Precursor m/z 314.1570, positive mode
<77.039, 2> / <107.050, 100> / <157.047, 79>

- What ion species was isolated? [M+H]+
- Exact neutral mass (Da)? 313.1489
- What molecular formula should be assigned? C16H21F2NO3
- Can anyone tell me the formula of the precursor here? C16H22F2NO3+
- Fragment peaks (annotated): 157.047 C8H7F2O+, 107.050 C7H7O+
- Ring/double-bond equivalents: 6
- Structure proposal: O(c1ccc(CN2CCOC3(CCOCC3)C2)cc1)C(F)F
- Instrument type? Bruker timsTOF Pro 2
- Which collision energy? 40 eV
- Collision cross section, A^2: 173.0
